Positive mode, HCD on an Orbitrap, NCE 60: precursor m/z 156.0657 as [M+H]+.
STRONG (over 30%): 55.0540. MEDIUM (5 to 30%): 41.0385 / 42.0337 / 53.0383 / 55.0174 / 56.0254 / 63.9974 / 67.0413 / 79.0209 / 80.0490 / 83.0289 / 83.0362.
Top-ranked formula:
C7H9NO3
Which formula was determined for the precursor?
C7H10NO3+
Candidate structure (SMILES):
CCCc1coc(C(=O)O)n1
